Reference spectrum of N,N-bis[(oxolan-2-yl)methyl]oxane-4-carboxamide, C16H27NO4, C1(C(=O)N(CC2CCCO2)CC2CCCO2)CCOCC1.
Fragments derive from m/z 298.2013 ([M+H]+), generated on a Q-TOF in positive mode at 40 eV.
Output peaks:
• 67.0546 / 26
• 70.0652 / 5
• 83.0493 / 2
• 84.0808 / 7
• 85.0652 / 95
• 102.0917 / 42
• 113.0594 / 2
• 114.0917 / 9
• 168.1388 / 12
• 184.1340 / 3
• 186.1496 / 100
• 214.1433 / 2
• 298.2021 / 6
CCS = 170.2
